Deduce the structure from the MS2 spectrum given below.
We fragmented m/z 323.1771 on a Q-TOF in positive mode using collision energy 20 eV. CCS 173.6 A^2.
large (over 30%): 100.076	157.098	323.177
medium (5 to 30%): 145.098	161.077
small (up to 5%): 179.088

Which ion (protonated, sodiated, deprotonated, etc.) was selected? [M+H]+
From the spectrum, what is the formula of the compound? C17H23FN2O3
Best-matching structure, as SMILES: C1CN(CC(=O)NCC2CCOC2c2ccc(F)cc2)CCO1
